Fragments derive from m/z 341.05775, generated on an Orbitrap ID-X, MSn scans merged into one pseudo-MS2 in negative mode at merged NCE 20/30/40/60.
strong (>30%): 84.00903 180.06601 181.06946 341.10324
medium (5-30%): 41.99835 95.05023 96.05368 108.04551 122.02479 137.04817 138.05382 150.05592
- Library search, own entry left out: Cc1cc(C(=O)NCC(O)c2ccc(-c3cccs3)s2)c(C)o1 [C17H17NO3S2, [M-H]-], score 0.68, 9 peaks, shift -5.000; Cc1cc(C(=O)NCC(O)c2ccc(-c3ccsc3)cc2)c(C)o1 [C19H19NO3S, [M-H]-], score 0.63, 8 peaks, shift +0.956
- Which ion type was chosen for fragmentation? [M+Cl]-
- Molecular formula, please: C14H15ClN4O2
- What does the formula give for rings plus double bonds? 9
- Groups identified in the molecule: urea, benzene ring, aryl chloride
- Annotation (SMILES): Cc1c(Cl)cccc1NC(=O)NCCn1ncccc1=O
